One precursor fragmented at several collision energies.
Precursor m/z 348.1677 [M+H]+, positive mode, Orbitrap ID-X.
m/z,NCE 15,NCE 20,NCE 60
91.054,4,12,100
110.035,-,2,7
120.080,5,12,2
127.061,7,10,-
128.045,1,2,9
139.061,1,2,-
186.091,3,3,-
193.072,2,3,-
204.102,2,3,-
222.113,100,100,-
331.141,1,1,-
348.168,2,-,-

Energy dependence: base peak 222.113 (C12H16NO3+) at low CE -> 91.054 (C7H7+) at high CE.
1. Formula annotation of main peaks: 222.113 C12H16NO3+, 127.061 C4H7N4O+, 120.080 C8H10N+, 91.054 C7H7+
2. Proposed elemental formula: C16H21N5O4
3. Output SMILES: NC(=O)c1ncn(C2OC(CNCc3ccccc3)C(O)C2O)c1N
